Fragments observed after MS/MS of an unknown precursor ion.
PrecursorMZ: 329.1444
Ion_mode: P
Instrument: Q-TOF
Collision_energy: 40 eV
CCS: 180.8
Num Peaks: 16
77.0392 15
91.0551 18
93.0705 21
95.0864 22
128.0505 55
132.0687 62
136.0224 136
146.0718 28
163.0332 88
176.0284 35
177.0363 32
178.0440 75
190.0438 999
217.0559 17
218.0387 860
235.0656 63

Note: [M+H]+ assumed; M = 329.1444 - 1.0073 = 328.1371 Da.
Mass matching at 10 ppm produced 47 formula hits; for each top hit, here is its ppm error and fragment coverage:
C12H15F3N8 -0.2 ppm, 99%
C15H25N2O2PS -1.0 ppm, 100%
C17H20N4OS +4.1 ppm, 100%
Fragment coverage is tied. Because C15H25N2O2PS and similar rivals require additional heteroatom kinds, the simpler C17H20N4OS is chosen (+4.1 ppm; RDBE 10).
How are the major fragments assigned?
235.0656 C10H11N4OS+, loss of C7H10
218.0387 C10H8N3OS+, loss of C7H13N
190.0438 C9H8N3S+, loss of C8H13NO
178.0440 C8H8N3S+, loss of C9H13NO
176.0284 C8H6N3S+, loss of C9H15NO
136.0224 C7H6NS+, loss of C10H15N3O
Structural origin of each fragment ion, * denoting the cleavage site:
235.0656 *NC(=O)CSc1nncn1-c1ccccc1
218.0387 *C(=O)CSc1nncn1-c1ccccc1
190.0438 *CSc1nncn1-c1ccccc1
178.0440 *Sc1nncn1-c1ccccc1
The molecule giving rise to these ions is O=C(CSc1nncn1-c1ccccc1)NC(C#C)(CC)CC (C17H20N4OS).
